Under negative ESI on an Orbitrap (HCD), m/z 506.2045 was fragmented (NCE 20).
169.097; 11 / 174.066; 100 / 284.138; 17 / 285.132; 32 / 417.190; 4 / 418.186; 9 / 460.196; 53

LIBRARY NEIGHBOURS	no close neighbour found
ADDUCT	[M+HCOO]-
CANDIDATE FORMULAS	C25H27N5O4 (0.0 ppm), C28H26F3N3 (-3.4 ppm), C17H31F4N5O3S (-4.5 ppm); 78 CHNOPSFCl formulas within 5 ppm
FORMULA	C25H27N5O4
CLASS	Oxadiazoles
GROUPS	amide; benzene ring; piperidine
SMILES	CC(=O)Nc1ccc(CC(=O)N2CCCC(c3nc(-c4ccc(NC(C)=O)cc4)no3)C2)cc1
NAME	N-[4-(5-{1-[2-(4-ACETAMIDOPHENYL)ACETYL]PIPERIDIN-3-YL}-1,2,4-OXADIAZOL-3-YL)PHENYL]ACETAMIDE
